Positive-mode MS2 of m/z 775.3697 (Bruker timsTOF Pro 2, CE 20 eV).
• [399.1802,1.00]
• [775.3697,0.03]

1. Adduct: [2M+Na]+
2. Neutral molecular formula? C22H24N4O2
3. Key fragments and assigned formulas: 399.1802 C22H24N4NaO2+
